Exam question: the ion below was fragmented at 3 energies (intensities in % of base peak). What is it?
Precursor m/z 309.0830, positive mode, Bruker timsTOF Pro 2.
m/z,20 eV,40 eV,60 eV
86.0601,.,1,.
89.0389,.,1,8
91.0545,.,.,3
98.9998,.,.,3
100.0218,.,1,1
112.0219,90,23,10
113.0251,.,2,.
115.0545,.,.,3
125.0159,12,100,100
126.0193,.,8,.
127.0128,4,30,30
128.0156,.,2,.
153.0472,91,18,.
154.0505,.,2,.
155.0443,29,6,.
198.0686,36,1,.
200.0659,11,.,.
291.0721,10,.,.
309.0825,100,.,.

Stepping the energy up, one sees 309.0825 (C15H18ClN2OS+) lose its lead to 125.0159 (C7H6Cl+).
Adduct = [M+H]+
Fragments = 291.0721 C15H16ClN2S+, 198.0686 C10H13ClNO+, 153.0472 C9H10Cl+, 125.0159 C7H6Cl+, 112.0219 C5H6NS+
Formula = C15H17ClN2OS
Smiles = CC(C)(C(=O)NCCc1nccs1)c1ccccc1Cl
Name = 2-(2-chlorophenyl)-2-methyl-N-[2-(1,3-thiazol-2-yl)ethyl]propanamide
